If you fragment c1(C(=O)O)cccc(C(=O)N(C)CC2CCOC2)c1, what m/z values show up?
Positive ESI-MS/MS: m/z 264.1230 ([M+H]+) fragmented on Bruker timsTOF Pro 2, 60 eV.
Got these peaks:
{"mz": [65.039, 75.023, 93.034, 103.018, 121.029, 149.023],
 "RelativeIntensity": [580, 223, 227, 98, 999, 323],
 "label": ["C5H5+", "C6H3+", "C6H5O+", "C7H3O+", "C7H5O2+", "C8H5O3+"]}
Collision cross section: 160.4
